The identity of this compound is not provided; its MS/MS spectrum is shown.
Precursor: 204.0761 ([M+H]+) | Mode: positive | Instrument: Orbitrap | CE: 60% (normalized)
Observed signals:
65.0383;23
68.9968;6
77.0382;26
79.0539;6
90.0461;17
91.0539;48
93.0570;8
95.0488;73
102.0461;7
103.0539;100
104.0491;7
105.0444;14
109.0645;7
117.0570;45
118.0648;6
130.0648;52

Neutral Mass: 203.0695
Formula: C10H9N3O2
Rdbe: 8
Smiles: Cc1ccc(-n2cc(C(=O)O)nn2)cc1
